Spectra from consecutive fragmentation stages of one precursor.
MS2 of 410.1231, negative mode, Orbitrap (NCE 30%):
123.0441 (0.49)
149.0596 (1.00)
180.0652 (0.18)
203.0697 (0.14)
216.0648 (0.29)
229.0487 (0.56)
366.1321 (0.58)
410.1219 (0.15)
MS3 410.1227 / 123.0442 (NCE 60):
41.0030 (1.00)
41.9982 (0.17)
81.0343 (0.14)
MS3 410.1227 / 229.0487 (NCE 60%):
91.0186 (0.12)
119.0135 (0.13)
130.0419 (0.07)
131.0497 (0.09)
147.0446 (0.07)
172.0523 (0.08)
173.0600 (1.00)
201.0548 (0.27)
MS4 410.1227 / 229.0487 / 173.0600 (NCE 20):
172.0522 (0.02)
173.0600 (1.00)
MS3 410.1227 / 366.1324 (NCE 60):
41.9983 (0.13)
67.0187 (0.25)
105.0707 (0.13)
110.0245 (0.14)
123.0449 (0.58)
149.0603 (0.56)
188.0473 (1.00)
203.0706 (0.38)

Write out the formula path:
C22H20NO7-, minus CO2 gives C21H20NO5-
{"adduct": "[M-H]-", "formula": "C22H21NO7", "class": "Carboxylic acids and derivatives / Amino acids, peptides, and analogues", "smiles": "Cc1cc(O)c2c(C)c(CC(=O)NC(Cc3ccc(O)cc3)C(=O)O)c(=O)oc2c1", "name": "EiM07-29502"}
